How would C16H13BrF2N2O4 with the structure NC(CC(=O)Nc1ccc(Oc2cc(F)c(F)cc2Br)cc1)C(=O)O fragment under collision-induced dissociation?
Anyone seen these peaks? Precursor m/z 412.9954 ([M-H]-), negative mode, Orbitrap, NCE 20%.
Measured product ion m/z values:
> 30 % at m/z 114.0195 412.9940.
5–30 % at m/z 78.9187 96.0089 297.9675 369.0040 394.9835 395.9674.
